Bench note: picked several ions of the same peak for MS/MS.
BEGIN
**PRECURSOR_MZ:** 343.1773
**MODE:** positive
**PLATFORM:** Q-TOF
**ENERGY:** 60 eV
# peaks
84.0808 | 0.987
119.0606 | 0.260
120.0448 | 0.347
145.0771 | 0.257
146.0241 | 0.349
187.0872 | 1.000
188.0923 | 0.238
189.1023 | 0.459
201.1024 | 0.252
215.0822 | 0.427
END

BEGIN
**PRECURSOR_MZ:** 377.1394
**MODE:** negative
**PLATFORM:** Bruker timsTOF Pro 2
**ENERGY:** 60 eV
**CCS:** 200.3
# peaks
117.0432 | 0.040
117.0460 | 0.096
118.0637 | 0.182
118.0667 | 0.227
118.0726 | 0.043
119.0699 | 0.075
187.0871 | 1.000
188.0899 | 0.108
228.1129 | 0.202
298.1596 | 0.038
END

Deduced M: 342.1700 from 343.1773 as [M+H]+, 342.1700 from 377.1394 as [M+Cl]-.
1. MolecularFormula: C18H22N4O3
2. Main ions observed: from the [M+H]+ precursor, 215.0822 C12H11N2O2+, 189.1023 C11H13N2O+, 187.0872 C11H11N2O+, 120.0448 C7H6NO+, 84.0808 C5H10N+
3. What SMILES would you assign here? Cc1nc(-c2ccc(NC(=O)C3CCCN(C(N)=O)C3)cc2)oc1C
4. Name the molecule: N3-[4-(4,5-dimethyl-1,3-oxazol-2-yl)phenyl]piperidine-1,3-dicarboxamide
